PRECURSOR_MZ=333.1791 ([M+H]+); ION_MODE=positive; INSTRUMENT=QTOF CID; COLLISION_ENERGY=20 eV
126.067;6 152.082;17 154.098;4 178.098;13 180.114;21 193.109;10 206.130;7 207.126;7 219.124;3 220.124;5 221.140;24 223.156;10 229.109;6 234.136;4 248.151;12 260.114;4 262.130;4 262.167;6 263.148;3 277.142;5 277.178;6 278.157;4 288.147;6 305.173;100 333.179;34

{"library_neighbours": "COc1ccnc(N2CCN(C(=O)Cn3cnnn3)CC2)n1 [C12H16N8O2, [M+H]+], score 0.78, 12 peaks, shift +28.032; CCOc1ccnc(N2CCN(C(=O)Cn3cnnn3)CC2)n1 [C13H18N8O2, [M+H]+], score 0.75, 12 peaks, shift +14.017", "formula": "C14H20N8O2", "fragments": "221.140 C11H17N4O+, 180.114 C9H14N3O+, 152.082 C7H10N3O+", "smiles": "CCOc1cc(C)nc(N2CCN(C(=O)Cn3cnnn3)CC2)n1", "name": "1-[4-(4-ethoxy-6-methylpyrimidin-2-yl)piperazin-1-yl]-2-(1H-1,2,3,4-tetrazol-1-yl)ethan-1-one"}
